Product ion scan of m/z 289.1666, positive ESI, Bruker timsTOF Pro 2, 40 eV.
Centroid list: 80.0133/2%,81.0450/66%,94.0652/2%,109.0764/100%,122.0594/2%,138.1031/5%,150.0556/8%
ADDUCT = [M+H]+
NEUTRAL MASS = 288.1586
PRECURSOR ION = C15H21N4O2+
FRAGMENTS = 150.0556 C8H8NO2+, 109.0764 C6H9N2+, 81.0450 C4H5N2+
FORMULA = C15H20N4O2
RDBE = 8
GROUPS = amide, pyrazole
SMILES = CCn1cc(CN(C)C(=O)c2onc3c2CCCC3)cn1
